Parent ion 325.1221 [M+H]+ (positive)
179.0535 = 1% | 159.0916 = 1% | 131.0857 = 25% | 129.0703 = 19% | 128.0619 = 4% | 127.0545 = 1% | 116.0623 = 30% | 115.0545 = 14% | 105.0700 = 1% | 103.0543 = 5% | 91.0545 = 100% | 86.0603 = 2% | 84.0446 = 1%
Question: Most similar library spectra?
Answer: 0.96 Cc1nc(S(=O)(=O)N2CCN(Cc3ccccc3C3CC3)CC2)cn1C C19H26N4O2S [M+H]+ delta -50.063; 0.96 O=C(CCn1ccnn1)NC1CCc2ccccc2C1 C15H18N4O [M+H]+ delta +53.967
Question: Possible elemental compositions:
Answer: C14H18FN4O2P (-1.0 ppm), C15H20N2O4S (+1.4 ppm), C19H12N6 (+7.6 ppm); 59 CHNOPSFCl formulas within 10 ppm
Question: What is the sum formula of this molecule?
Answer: C15H20N2O4S
Question: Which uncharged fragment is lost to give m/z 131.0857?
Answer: C5H10N2O4S
Question: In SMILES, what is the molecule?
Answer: NC(=O)C1COCCN1S(=O)(=O)c1ccc2c(c1)CCCC2
Question: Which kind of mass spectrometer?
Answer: Bruker timsTOF Pro 2
Question: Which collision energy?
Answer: 60 eV
Question: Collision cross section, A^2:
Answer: 174.8
